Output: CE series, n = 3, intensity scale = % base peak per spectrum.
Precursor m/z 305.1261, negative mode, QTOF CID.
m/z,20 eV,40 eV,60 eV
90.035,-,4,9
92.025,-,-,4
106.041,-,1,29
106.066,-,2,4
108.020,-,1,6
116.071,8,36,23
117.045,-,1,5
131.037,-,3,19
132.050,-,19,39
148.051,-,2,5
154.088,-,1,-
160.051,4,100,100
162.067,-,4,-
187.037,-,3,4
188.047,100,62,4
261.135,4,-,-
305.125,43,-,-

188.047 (C9H6N3O2-) is most intense at low collision energy but is overtaken by 160.051 (C8H6N3O-) at high collision energy.
ADDUCT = [M-H]-
FORMULA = C14H18N4O4
SMILES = Cc1[nH]c2ccnn2c(=O)c1CC(=O)NC(C(=O)O)C(C)C
